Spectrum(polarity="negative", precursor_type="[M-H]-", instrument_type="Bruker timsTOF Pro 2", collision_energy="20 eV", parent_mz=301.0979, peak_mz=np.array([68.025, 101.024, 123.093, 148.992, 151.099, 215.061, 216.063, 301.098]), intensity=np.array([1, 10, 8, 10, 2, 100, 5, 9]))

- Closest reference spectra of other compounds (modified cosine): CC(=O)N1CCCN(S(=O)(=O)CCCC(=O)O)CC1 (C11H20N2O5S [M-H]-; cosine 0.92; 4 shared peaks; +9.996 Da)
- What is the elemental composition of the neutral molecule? C11H18N4O4S
- Which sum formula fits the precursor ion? C11H17N4O4S-
- Top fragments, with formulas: 215.061 C7H11N4O2S-, 148.992 C4H5O4S-, 123.093 C7H11N2-
- Proposed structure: O=C(O)CCCS(=O)(=O)N1CCCC(n2ccnn2)C1
- What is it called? 4-{[3-(1H-1,2,3-triazol-1-yl)piperidin-1-yl]sulfonyl}butanoic acid
